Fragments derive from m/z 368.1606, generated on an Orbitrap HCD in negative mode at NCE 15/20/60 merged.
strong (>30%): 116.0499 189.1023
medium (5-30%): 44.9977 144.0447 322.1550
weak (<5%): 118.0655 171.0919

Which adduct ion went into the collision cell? [M+HCOO]-. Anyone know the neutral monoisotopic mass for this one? 323.1634. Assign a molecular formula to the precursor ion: C20H22N3O4-. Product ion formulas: 322.1550 C19H20N3O2-; 189.1023 C11H13N2O-; 144.0447 C9H6NO-; 118.0655 C8H8N-; 116.0499 C8H6N-. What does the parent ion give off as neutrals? CH2O2 (formic acid from the adduct) to 322.1550. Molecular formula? C19H21N3O2. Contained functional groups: amide, urea, benzene ring. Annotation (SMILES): CCNC(=O)C1Cc2ccccc2N1C(=O)NCc1ccccc1.
